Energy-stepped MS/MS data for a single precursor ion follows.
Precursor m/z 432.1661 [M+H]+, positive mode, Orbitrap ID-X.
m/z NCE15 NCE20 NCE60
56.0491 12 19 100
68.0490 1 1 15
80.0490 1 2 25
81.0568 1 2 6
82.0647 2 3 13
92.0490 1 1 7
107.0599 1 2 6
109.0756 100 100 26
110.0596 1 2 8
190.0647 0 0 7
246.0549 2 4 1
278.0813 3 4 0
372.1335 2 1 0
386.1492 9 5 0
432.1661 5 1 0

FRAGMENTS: 68.0490 C4H6N+; 56.0491 C3H6N+
FORMULA: C23H21N5O4
SMILES: COC(=O)c1cccc(C#Cc2cccc(NC(=O)N3CCn4nnc(CO)c4C3)c2)c1
